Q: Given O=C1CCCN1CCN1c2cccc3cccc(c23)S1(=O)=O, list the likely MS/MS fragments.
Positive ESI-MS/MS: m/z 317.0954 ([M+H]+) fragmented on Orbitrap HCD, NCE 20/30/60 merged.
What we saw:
strong (>30%): 112.0753
medium (5-30%): 69.0332 317.0955 84.0804
weak (<5%): 44.0493
